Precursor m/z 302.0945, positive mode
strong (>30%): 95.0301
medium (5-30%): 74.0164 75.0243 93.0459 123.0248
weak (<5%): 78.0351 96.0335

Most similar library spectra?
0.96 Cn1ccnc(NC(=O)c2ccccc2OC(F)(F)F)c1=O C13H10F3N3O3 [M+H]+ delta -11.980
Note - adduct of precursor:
[M+H]+
Formulas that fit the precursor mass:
C15H12FN3O3 (+3.2 ppm), C11H16F4NO2P (+5.8 ppm), C15H12F5N (-5.9 ppm); 47 CHNOPSFCl formulas within 10 ppm
Top-ranked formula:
C15H12FN3O3
Annotated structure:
Fc1cccc(C(=O)OCCn2nc3ccccn3c2=O)c1
MS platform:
Bruker timsTOF Pro 2
CE:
60 eV
Collision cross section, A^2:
167.5
